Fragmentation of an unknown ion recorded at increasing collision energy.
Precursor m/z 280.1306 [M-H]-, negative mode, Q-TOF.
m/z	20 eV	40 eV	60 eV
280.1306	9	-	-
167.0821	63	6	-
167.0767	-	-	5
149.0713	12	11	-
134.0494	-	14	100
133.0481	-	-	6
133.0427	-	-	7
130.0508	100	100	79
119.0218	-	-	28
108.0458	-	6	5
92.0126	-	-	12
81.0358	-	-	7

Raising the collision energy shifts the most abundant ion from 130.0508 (C5H8NO3-) to 134.0494 (C7H6N2O-).
Question: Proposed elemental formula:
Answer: C13H19N3O4
Question: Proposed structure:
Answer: Cc1nn(C)c(C)c1CC(=O)N1CCOCC1C(=O)O
Question: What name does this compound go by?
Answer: 4-[2-(1,3,5-trimethyl-1H-pyrazol-4-yl)acetyl]morpholine-3-carboxylic acid
